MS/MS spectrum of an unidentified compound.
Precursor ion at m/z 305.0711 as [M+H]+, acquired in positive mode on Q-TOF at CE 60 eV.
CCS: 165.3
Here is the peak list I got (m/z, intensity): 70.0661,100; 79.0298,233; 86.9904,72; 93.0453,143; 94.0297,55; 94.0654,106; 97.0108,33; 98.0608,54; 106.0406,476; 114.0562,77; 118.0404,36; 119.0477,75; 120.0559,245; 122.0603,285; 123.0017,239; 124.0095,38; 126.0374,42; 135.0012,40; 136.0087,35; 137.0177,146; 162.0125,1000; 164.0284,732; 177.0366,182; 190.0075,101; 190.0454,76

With [M+H]+ as the ion type, we get M = 305.0711 - 1.0073 = 304.0638.
Entry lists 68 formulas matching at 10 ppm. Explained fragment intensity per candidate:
C10H13FN4O4S -1.1 ppm, 98%
C8H7F3N8O2 -1.9 ppm, 95%
C13H12N4O3S +2.7 ppm, 100%
C9H11F2N6O2P -3.6 ppm, 98%
C8H13ClN8OS +5.5 ppm, 96%
Tied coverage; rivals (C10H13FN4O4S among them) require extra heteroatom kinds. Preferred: C13H12N4O3S, +2.7 ppm, RDBE 10.
Diagnostic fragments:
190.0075 C8H4N3OS+, loss of C5H9NO2
164.0284 C7H6N3S+, loss of C6H7NO3
162.0125 C7H4N3S+, loss of C6H9NO3
137.0177 C6H5N2S+, loss of C7H8N2O3
123.0017 C5H3N2S+, loss of C8H10N2O3
79.0298 C4H3N2+, loss of C9H10N2O3S
70.0661 C4H8N+, loss of C9H5N3O3S; pyrrolinium (proline/pyrrolidine immonium)
Suggested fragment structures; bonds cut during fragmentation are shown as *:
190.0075 *C(=O)c1cnc(-c2ncccn2)s1
164.0284 *c1cnc(-c2ncccn2)s1
162.0125 *c1cnc(-c2ncccn2)s1
79.0298 *c1ncccn1
Formula C13H12N4O3S - structure O=C(O)C1CCCN1C(=O)c1cnc(-c2ncccn2)s1.
